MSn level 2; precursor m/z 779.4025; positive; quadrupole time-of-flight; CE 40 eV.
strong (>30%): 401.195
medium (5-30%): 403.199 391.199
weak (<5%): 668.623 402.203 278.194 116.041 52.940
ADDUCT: [2M+Na]+
FORMULA: C22H26N4O2
PRECURSOR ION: C44H52N8NaO4+
FRAGMENTS: 401.195 C22H26N4NaO2+
NAME: 3-[4-(5-methoxy-1H-indol-3-yl)piperidine-1-carbonyl]-N,N-dimethylpyridin-2-amine
SMILES: c1(C(=O)N2CCC(c3c[nH]c4ccc(OC)cc34)CC2)cccnc1N(C)C
